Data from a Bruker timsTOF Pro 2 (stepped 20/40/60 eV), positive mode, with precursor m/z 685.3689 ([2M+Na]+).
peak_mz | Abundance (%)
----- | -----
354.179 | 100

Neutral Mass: 331.1896
Formula: C18H25N3O3
Fragments: 354.179 C18H25N3NaO3+
